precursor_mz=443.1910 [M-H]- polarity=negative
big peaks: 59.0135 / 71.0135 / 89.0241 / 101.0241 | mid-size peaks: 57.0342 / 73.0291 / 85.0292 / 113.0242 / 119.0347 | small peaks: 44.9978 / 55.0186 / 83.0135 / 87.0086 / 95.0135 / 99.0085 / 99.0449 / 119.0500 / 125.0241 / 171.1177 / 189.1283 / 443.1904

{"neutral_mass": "444.1995", "formula": "C21H32O10", "precursor_ion": "C21H31O10-", "class": "Sesquiterpenoids", "smiles": "C12(C)CC(OC3OC(CO)C(O)C(O)C3O)CC(C)(CO1)C2(O)C=CC(C)=CC(=O)O", "reported_from": "Juniperus phoenicea", "instrument": "Orbitrap ID-X", "collision_energy": "NCE 45"}
